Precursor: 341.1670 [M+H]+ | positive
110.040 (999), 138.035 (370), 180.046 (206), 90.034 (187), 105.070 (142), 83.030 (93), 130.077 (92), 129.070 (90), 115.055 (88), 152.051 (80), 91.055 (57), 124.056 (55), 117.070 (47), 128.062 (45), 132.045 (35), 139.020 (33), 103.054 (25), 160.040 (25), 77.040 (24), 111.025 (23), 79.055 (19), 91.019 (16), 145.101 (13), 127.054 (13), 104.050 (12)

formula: C20H21FN2O2
groups: amide, benzene ring, pyrrolidine, aryl fluoride
smiles: CC(=O)Nc1cc(C(=O)N2CCC(c3ccccc3C)C2)ccc1F
instrument: Bruker timsTOF Pro 2
collision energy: 60 eV
ccs: 184.9
